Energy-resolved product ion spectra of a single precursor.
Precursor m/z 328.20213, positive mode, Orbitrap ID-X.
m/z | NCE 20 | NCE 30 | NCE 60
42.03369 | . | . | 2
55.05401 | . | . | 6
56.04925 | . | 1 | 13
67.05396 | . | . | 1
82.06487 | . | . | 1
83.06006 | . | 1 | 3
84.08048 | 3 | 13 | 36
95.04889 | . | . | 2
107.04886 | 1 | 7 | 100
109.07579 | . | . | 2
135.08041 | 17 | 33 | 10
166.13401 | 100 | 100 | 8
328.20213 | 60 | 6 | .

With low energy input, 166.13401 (C9H16N3+) is the prominent product ion; with high energy input, 107.04886 (C7H7O+) is.
What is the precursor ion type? [M+H]+. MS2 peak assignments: 166.13401 C9H16N3+; 135.08041 C9H11O+; 107.04886 C7H7O+; 84.08048 C5H10N+; 56.04925 C3H6N+. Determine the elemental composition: C19H25N3O2. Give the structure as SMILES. CCOc1ccc(CC(=O)N2CCC(c3ccnn3C)CC2)cc1.
